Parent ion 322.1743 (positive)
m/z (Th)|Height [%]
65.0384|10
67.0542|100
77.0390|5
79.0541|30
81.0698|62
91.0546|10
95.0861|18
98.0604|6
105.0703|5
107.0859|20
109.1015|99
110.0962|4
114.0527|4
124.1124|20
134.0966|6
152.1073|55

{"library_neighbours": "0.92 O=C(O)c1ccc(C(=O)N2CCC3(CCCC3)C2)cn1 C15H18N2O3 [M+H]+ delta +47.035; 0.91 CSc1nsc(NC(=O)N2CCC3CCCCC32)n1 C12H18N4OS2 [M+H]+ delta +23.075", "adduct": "[M+H]+", "candidate_formulas": "C11H23F4N3O3 (-1.7 ppm), C14H22F3N3O2 (+1.9 ppm), C10H24N7O3P (-2.5 ppm), C17H19N7 (-9.9 ppm); 27 CHNOPSFCl formulas within 10 ppm", "formula": "C14H22F3N3O2", "name": "N-methyl-2-[(octahydro-1H-indole-1-carbonyl)amino]-N-(2,2,2-trifluoroethyl)acetamide", "smiles": "CN(CC(F)(F)F)C(=O)CNC(=O)N1CCC2CCCCC21", "instrument": "Bruker timsTOF Pro 2", "collision_energy": "60 eV", "ccs": "173.6"}
